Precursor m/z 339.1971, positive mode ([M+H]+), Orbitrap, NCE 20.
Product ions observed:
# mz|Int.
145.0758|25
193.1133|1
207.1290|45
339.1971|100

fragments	207.1290 C12H16FN2+, 145.0758 C9H9N2+
formula	C20H23FN4
groups	tertiary amine, benzene ring, piperazine, imidazole, aryl fluoride
smiles	c1ccc2c(c1)nc(CN1CCN(Cc3cccc(F)c3)CC1)n2C
